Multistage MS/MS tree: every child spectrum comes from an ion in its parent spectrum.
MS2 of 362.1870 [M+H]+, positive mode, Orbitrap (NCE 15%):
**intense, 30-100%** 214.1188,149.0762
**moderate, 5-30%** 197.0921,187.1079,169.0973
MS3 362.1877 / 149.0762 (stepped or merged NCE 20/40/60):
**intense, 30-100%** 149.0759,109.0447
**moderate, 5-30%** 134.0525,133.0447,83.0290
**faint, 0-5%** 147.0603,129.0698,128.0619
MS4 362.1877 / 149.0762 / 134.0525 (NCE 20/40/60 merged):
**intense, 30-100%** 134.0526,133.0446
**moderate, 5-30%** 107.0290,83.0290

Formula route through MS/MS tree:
C19H25FN3O3+, minus C9H15N3O3 gives C10H10F+, minus CH3 gives C9H7F+
{"formula": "C19H24FN3O3", "smiles": "CCC1(CC)NC(=O)N(CC(=O)NC2CCCc3ccc(F)cc32)C1=O"}
